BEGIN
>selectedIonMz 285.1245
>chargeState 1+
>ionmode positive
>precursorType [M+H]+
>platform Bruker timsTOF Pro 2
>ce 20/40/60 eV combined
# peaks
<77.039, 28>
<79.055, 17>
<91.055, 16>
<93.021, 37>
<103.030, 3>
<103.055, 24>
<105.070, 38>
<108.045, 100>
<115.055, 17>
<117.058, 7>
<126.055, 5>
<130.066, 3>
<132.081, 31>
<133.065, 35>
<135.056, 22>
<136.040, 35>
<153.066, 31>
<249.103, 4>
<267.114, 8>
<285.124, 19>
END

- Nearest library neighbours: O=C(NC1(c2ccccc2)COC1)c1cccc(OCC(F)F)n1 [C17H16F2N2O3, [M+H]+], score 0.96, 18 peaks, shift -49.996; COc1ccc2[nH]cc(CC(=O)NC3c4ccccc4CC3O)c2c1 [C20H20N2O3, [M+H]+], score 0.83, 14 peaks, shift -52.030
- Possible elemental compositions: C9H16N8OS (+1.6 ppm), C16H16N2O3 (+4.0 ppm), C12H22ClFO4 (-6.5 ppm), C13H17F5O (-9.6 ppm); 31 CHNOPSFCl formulas within 10 ppm
- Assigned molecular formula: C16H16N2O3
- Inferred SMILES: COc1cccc(C(=O)NC2(c3ccccc3)COC2)n1
